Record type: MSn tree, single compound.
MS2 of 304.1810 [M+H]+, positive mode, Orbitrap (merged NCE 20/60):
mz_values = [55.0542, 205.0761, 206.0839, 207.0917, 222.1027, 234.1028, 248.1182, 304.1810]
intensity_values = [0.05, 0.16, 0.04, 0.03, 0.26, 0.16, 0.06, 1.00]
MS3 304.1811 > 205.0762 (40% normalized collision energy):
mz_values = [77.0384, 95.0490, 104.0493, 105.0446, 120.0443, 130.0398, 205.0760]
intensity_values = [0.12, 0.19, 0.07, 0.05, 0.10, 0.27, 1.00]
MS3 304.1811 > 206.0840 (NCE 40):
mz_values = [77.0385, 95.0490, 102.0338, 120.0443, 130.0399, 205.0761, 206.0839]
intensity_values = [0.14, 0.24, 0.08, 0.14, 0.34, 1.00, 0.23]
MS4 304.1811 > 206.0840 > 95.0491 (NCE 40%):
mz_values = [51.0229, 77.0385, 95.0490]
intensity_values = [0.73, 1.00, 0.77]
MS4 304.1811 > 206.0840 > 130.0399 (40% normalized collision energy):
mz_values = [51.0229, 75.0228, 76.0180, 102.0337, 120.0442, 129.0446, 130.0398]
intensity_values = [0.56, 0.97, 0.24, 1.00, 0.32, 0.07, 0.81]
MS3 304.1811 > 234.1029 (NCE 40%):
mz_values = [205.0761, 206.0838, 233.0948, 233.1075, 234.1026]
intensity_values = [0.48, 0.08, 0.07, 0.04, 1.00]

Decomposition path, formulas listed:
C20H22N3+ -(C6H13N)-> C14H9N2+
C20H22N3+ -(C6H12N)-> C14H10N2+
C20H22N3+ -(C5H10)-> C15H12N3+
What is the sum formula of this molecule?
C20H21N3
What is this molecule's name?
4-(2-methylpiperidin-1-yl)-2-phenylquinazoline
Annotated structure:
CC1CCCCN1c1nc(-c2ccccc2)nc2ccccc12
